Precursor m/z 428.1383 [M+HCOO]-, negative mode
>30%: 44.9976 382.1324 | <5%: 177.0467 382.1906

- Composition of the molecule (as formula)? C21H22ClN3O2
- What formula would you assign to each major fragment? 382.1324 C21H21ClN3O2-
- Unsaturation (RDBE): 12
- Groups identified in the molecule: amide, benzene ring, furan, pyrazole, aryl chloride
- In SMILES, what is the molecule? O=C(NCCn1cc(-c2ccco2)cn1)C1(c2ccc(Cl)cc2)CCCC1
- MS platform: Orbitrap ID-X
- Energy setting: NCE 15
